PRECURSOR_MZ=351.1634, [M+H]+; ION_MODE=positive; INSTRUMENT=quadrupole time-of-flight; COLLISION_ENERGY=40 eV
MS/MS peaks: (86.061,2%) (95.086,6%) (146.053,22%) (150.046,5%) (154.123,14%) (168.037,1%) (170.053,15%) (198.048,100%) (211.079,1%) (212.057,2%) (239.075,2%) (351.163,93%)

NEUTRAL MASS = 350.1554
PRECURSOR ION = C17H21F2N4O2+
FORMULA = C17H20F2N4O2
SMILES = FC(F)c1nnc2ccc(C(=O)N3CCOCC4(CCCC4)C3)cn12
NAME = 10-[3-(difluoromethyl)-[1,2,4]triazolo[4,3-a]pyridine-6-carbonyl]-7-oxa-10-azaspiro[4.6]undecane
